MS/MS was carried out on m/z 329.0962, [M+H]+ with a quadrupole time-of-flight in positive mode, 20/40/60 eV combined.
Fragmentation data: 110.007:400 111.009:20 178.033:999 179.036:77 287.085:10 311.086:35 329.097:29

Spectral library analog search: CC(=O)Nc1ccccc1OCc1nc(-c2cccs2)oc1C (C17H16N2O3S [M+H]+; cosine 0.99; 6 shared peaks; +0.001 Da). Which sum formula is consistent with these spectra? C17H16N2O3S. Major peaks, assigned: 311.086 C17H15N2O2S+; 178.033 C9H8NOS+. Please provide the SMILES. c1(C)oc(-c2ccsc2)nc1COc1ccccc1NC(C)=O. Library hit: N-(2-{[5-methyl-2-(thiophen-3-yl)-1,3-oxazol-4-yl]methoxy}phenyl)acetamide.
